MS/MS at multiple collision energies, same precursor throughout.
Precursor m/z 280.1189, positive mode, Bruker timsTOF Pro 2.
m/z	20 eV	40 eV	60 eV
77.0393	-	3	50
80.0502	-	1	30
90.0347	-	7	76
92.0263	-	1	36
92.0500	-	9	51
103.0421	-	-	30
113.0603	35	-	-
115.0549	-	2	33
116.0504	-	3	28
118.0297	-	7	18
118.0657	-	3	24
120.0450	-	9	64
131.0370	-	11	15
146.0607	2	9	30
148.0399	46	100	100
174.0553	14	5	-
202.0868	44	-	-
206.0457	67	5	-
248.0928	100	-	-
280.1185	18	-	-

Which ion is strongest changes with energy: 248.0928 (C13H14NO4+) at the low end, 148.0399 (C8H6NO2+) at the high end.
adduct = [M+H]+
fragments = 248.0928 C13H14NO4+; 206.0457 C10H8NO4+; 202.0868 C12H12NO2+; 174.0553 C10H8NO2+; 148.0399 C8H6NO2+; 146.0607 C9H8NO+; 131.0370 C8H5NO+; 120.0450 C7H6NO+
formula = C14H17NO5
smiles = COC1CC(C(=O)Nc2cccc(OCC(=O)O)c2)C1
name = 2-[3-(3-methoxycyclobutaneamido)phenoxy]acetic acid
